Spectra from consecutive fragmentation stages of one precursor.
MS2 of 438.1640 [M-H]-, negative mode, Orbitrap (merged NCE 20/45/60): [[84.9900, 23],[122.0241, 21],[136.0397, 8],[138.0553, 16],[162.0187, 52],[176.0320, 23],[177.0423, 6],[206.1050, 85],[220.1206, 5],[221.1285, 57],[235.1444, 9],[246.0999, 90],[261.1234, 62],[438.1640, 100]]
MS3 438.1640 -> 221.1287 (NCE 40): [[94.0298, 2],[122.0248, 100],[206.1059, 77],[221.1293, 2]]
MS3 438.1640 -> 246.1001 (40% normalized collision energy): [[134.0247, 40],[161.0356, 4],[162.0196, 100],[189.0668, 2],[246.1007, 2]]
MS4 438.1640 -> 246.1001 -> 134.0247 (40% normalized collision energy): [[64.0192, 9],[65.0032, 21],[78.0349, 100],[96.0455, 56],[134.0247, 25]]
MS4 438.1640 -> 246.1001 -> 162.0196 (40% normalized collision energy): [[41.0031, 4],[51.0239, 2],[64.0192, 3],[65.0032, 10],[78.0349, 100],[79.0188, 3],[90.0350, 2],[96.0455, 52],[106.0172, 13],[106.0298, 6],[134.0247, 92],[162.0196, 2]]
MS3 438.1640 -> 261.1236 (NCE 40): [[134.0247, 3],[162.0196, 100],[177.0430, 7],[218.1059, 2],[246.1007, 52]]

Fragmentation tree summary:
C21H23F3N3O4- -(C9H6F3NO2)-> C12H17N2O2-
C21H23F3N3O4- -(C8H9F3NO)-> C13H14N2O3- -(C6H10NO)-> C7H4NO2-
C21H23F3N3O4- -(C8H9F3NO)-> C13H14N2O3- -(C5H10N)-> C8H4NO3-
C21H23F3N3O4- -(C7H6F3NO)-> C14H17N2O3-
Question: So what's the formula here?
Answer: C21H24F3N3O4
Question: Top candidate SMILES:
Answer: COc1cn(CC(=O)Nc2ccc(OC(F)(F)F)cc2)c(CN2CCCCC2)cc1=O
